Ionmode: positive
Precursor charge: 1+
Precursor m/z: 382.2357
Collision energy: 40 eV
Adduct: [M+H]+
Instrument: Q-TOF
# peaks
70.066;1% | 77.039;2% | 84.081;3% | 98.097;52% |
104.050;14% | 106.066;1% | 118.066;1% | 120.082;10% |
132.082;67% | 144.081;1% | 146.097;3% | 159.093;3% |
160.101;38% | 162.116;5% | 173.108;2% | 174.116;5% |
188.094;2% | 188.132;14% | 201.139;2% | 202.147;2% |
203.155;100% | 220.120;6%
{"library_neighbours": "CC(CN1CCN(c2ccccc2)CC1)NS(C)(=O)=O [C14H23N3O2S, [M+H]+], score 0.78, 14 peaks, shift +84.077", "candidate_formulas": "C18H36ClNO5 (+0.6 ppm), C20H27N7O (+1.9 ppm), C12H28F5N7O (+2.3 ppm), C17H37ClN3O2P (-7.3 ppm); 38 CHNOPSFCl formulas within 10 ppm", "formula": "C20H27N7O", "fragments": "203.155 C13H19N2+; 132.082 C9H10N+; 98.097 C6H12N+", "smiles": "O(C)Cc1cc(NC(C)CN2CCN(c3ccccc3)CC2)n2ncnc2n1"}
